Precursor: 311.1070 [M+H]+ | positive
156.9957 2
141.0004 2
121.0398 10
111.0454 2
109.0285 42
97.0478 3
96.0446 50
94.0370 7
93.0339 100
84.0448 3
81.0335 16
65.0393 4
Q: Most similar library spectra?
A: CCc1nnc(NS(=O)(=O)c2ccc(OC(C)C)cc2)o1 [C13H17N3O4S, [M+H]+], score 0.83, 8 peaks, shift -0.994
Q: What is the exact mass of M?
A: 310.0987
Q: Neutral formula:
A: C14H18N2O4S
Q: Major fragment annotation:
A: 96.0446 C5H6NO+, 93.0339 C6H5O+, 84.0448 C4H6NO+, 81.0335 C5H5O+, 65.0393 C5H5+
Q: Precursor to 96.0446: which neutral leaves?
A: C9H13NO3S
Q: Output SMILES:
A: o1c(C)cnc1CNS(=O)(=O)c1ccc(OC(C)C)cc1
Q: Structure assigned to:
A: N-[(5-methyl-1,3-oxazol-2-yl)methyl]-4-(propan-2-yloxy)benzene-1-sulfonamide
Q: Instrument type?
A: Bruker timsTOF Pro 2
Q: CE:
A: 60 eV
Q: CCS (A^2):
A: 176.6
